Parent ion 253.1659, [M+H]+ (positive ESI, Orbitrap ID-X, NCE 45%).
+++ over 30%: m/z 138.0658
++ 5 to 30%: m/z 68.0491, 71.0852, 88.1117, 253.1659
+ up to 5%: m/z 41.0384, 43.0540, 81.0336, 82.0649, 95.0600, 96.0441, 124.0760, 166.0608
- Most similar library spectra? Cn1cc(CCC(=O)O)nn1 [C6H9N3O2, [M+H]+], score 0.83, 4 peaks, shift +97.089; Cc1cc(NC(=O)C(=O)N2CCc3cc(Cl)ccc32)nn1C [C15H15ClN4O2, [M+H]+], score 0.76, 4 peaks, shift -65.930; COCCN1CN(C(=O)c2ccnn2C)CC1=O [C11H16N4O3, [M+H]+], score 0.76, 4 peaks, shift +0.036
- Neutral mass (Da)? 252.1586
- Neutral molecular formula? C12H20N4O2
- Identify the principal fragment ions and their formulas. 138.0658 C6H8N3O+, 88.1117 C5H14N+, 68.0491 C4H6N+
- Structure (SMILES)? CC(C)CCNC(=O)C1CCn2c(n[nH]c2=O)C1
